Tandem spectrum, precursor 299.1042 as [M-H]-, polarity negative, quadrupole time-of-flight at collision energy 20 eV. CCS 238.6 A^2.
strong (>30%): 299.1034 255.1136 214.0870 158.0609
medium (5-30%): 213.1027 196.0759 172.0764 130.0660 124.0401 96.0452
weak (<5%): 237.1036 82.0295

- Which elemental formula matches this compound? C16H16N2O4
- Identify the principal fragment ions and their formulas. 255.1136 C15H15N2O2-, 214.0870 C13H12NO2-, 158.0609 C10H8NO-
- What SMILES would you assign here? Cc1nc(C)c(C(=O)N2Cc3ccccc3CC2C(=O)O)o1
